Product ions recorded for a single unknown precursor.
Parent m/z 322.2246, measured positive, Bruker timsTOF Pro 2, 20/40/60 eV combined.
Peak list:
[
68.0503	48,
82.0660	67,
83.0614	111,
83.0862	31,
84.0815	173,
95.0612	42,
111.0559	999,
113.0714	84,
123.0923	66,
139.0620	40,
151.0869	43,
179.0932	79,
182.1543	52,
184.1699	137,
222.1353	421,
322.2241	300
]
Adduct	[M+H]+
Formula	C16H27N5O2
Smiles	NCCn1cc(C(=O)N2CCC(OCC3CCCC3)CC2)nn1
